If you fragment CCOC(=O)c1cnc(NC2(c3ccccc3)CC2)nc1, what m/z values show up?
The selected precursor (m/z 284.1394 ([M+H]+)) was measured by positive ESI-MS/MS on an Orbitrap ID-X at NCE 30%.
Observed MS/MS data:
- strong, >30%: 117.070 [C9H9+], 256.109 [C14H14N3O2+], 284.140 [C16H18N3O2+]
- medium, 5-30%: 115.054 [C9H7+], 140.046 [C5H6N3O2+], 153.066 [C7H9N2O2+], 168.077 [C7H10N3O2+], 178.062 [C8H8N3O2+], 181.098, 239.082 [C14H11N2O2+]
- weak, <5%: 104.050 [C7H6N+], 206.093 [C10H12N3O2+]
